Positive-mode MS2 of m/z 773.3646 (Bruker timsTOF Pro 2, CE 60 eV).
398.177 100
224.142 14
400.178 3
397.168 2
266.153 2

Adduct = [2M+Na]+
Formula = C21H29NO3S
Fragments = 398.177 C21H29NNaO3S+, 224.142 C14H19NNa+
Smiles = Cc1ccccc1C1CC(N(C(=O)CS(=O)(=O)C2CCCC2)C2CC2)C1
Name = 2-(cyclopentanesulfonyl)-N-cyclopropyl-N-[3-(2-methylphenyl)cyclobutyl]acetamide
